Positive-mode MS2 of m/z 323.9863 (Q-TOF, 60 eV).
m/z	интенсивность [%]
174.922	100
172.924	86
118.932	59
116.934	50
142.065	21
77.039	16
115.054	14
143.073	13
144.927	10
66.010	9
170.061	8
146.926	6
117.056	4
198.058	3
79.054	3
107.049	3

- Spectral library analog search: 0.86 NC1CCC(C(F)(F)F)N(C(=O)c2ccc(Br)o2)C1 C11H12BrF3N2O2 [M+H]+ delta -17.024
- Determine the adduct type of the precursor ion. [M+H]+
- Molecular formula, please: C13H10BrNO4
- Which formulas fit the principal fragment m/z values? 172.924 C5H2BrO2+; 116.934 C3H2Br+; 77.039 C6H5+
- Which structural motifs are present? carboxylic acid, amide, benzene ring, furan, aryl bromide
- Common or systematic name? 5-(5-bromofuran-2-amido)-2-methylbenzoic acid
- Structural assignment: Cc1ccc(NC(=O)c2ccc(Br)o2)cc1C(=O)O
